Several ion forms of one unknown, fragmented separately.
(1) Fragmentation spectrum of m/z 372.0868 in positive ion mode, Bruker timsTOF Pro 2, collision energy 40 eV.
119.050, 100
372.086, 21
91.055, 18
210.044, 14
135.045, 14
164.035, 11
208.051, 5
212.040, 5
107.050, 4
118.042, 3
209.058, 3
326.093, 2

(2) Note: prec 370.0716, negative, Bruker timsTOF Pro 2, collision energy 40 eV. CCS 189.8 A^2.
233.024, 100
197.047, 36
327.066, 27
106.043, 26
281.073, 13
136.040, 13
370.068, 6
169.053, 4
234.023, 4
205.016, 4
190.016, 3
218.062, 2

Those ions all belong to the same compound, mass 371.0795 from 372.0868 as [M+H]+; 371.0789 from 370.0716 as [M-H]-.
FORMULA: C17H14ClN5O3
FRAGMENTS: from the [M-H]- precursor, 233.024 C10H6ClN4O-; 197.047 C10H5N4O-; 190.016 C9H5ClN3-; 169.053 C9H5N4-
SMILES: Cc1nc(-c2ccc(NC(=O)c3cc([N+](=O)[O-])ccc3C)cc2Cl)n[nH]1
